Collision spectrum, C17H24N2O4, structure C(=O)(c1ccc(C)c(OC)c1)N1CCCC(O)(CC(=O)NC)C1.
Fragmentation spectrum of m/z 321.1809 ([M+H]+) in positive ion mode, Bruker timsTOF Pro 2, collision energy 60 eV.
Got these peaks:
#m/e	relative abundance	assignment
65.0387	4	C5H5+
77.0385	27	C6H5+
78.0459	6	C6H6+
91.0543	100	C7H7+
93.0695	4	C7H9+
96.0807	13	C6H10N+
105.0338	9	C7H5O+
106.0413	14	C7H6O+
121.0649	24	C8H9O+
149.0600	19	C9H9O2+
Ion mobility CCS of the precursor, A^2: 177.3
